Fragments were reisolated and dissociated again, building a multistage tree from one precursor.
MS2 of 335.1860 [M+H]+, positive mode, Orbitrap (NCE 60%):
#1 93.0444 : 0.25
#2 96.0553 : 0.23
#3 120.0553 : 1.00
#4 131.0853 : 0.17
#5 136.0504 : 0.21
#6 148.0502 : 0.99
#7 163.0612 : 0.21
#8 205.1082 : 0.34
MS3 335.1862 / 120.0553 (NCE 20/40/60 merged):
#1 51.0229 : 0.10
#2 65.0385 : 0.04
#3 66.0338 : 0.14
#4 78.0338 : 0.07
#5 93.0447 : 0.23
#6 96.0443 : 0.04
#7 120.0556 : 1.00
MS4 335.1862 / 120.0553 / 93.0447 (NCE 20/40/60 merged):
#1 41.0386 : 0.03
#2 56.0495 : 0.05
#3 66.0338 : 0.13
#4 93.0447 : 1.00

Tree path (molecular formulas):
C20H23N4O+, minus C14H17NO gives C6H6N3+, minus CHN gives C5H5N2+
formula	C20H22N4O
smiles	CCCN(C(=O)c1ccc2nncn2c1)C1CCc2ccccc2C1
name	N-propyl-N-(1,2,3,4-tetrahydronaphthalen-2-yl)-[1,2,4]triazolo[4,3-a]pyridine-6-carboxamide
